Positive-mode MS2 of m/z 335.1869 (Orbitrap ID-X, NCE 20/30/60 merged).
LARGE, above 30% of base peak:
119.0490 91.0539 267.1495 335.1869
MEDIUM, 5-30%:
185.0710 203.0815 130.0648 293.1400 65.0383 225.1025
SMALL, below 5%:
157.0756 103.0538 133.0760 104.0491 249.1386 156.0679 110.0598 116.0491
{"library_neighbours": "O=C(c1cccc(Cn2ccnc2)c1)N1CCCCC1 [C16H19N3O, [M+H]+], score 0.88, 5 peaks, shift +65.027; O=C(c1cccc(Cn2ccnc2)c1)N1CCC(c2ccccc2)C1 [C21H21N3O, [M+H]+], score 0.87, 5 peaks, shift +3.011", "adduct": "[M+H]+", "neutral_mass": "334.1794", "formula": "C20H22N4O", "smiles": "c1cc(Cn2ccnc2)cc(C(=O)N(Cc2ccccn2)C(C)C)c1"}
